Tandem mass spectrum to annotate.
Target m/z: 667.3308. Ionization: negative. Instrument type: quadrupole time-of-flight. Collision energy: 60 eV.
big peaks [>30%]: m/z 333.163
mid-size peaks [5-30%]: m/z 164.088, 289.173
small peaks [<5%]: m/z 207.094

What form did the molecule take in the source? [2M-H]-. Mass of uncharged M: 334.1693. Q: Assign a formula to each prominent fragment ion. 164.088 C10H11FN-. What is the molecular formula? C18H23FN2O3. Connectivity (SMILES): O=C(NC1CCC(C(=O)O)CC1)c1ccc(N2CCCC2)c(F)c1.
